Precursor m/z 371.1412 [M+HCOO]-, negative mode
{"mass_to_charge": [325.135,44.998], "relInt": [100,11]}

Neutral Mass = 326.1431
Candidate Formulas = C19H19FN2O2 (-0.2 ppm), C13H27ClN2O3S (-0.3 ppm), C9H17F3N8O2 (+1.0 ppm); 22 CHNOPSFCl formulas within 5 ppm
Formula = C19H19FN2O2
Smiles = COc1ccc2[nH]cc(CCNC(=O)Cc3ccc(F)cc3)c2c1
Instrument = Orbitrap ID-X
Collision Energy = NCE 15%
